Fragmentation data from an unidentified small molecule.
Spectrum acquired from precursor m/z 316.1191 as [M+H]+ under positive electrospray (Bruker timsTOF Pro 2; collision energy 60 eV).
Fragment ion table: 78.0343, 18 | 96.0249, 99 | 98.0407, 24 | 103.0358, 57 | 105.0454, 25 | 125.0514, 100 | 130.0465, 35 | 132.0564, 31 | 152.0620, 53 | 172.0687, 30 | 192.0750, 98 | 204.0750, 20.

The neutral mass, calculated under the [M+H]+ assumption, is 316.1191 - 1.0073 = 315.1118 Da.
Neutral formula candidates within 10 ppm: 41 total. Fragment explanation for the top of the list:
C10H14F5N5O -0.1 ppm, 82%
C13H13F4N5 +3.5 ppm, 100%
C15H19F2NO2S +4.3 ppm, 82%
C10H17F4N5S -7.2 ppm, 82%
C12H15F2N5O3 -7.8 ppm, 97%
Formula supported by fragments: C13H13F4N5, +3.5 ppm, RDBE 8.
Can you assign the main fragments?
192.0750 C7H9F3N3+, loss of C6H5FN2
172.0687 C7H8F2N3+, loss of C6H6F2N2
152.0620 C7H7FN3+, loss of C6H7F3N2
132.0564 C7H6N3+, loss of C6H8F4N2
125.0514 C6H6FN2+, loss of C7H8F3N3
103.0358 C5H5F2+, loss of C8H9F2N5
96.0249 C5H3FN+, loss of C8H11F3N4
For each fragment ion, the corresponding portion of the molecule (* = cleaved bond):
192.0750 *c1nnc2n1CC(C(F)(F)F)CC2
132.0564 *Cc1nnc2n1CC(*)CC2
125.0514 *CNc1cccc(F)n1
96.0249 *c1cccc(F)n1
So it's c1(F)cccc(NCc2nnc3n2CC(C(F)(F)F)CC3)n1, which fits C13H13F4N5.
